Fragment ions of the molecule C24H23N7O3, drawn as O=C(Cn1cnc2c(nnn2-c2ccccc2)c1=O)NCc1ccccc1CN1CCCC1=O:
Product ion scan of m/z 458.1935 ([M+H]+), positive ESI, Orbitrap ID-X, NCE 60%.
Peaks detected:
216.077 = 25; 198.066 = 37; 186.066 = 23; 170.071 = 54; 169.040 = 11 "C10H5N2O+"; 168.056 = 27; 143.060 = 21 "C9H7N2+"; 105.070 = 100 "C8H9+"
